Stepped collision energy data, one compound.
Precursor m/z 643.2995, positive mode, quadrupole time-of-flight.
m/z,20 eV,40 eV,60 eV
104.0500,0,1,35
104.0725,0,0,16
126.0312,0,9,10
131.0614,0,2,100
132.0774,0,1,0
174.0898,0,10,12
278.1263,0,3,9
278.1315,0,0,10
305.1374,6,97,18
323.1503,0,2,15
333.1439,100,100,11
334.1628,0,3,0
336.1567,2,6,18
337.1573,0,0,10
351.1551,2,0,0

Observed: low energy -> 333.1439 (C16H18N6NaO+) base peak; high energy -> 131.0614 (C8H7N2+) base peak.
Adduct: [2M+Na]+. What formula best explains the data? C16H18N6O. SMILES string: c1ccc(-c2nnn(Cc3noc(C4CCCCC4)n3)n2)cc1.
